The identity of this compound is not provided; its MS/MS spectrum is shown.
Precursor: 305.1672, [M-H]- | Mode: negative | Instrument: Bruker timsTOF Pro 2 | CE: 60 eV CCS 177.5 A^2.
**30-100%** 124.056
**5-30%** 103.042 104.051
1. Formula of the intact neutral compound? C17H23FN2O2
2. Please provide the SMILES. c1cc(C)c(F)cc1NC(=O)C1COCCN1C1CCCC1
